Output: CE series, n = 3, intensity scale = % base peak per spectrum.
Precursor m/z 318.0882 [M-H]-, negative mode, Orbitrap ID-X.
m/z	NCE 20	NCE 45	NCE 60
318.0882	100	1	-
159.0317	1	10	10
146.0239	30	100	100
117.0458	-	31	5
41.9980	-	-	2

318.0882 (C18H12N3O3-) dominates at low energy and 146.0239 (C8H4NO2-) at high energy.
Q: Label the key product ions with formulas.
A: 146.0239 C8H4NO2-; 117.0458 C7H5N2-
Q: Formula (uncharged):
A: C18H13N3O3
Q: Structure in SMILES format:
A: CC(C(=O)Nc1ccccc1C#N)N1C(=O)c2ccccc2C1=O
